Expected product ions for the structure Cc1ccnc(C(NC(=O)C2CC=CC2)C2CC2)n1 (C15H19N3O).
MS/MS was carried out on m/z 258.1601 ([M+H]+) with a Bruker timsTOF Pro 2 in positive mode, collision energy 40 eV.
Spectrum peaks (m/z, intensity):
abundant (> 30 %): 132.069 [C8H8N2+] 147.093 [C9H11N2+]
less abundant (5–30 %): 131.061 [C8H7N2+] 145.077 [C9H9N2+]
low abundance (≤ 5 %): 95.062 [C5H7N2+] 120.082 [C8H10N+] 122.072 [C6H8N3+]
Ion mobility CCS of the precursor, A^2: 160.8
